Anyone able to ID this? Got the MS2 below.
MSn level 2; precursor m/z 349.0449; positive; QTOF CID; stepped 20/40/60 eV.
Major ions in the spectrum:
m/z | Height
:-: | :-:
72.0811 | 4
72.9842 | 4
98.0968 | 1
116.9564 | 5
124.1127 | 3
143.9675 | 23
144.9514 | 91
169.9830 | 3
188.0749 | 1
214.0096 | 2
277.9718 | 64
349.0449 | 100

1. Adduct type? [M+H]+
2. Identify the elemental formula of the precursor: C13H18ClN2O3S2+
3. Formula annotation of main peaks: 277.9718 C9H9ClNO3S2+; 144.9514 C5H2ClOS+; 143.9675 C5H3ClNS+; 116.9564 C4H2ClS+; 72.0811 C4H10N+
4. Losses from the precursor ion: C4H9N (pyrrolidine) to 277.9718
5. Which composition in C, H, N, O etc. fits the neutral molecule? C13H17ClN2O3S2
6. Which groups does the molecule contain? amide; sulfone; tertiary amine; pyrrolidine; thiophene; aryl chloride
7. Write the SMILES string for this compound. C1(N2CCCC2)CS(=O)(=O)CC1NC(=O)c1ccc(Cl)s1
